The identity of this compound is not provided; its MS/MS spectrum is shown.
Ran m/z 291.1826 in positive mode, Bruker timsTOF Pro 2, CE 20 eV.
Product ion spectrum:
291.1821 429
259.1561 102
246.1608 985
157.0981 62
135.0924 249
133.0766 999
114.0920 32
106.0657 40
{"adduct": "[M+H]+", "formula": "C15H22N4O2", "smiles": "COCC1(C(N)=O)CCCN1Cc1cnc(C2CC2)nc1"}
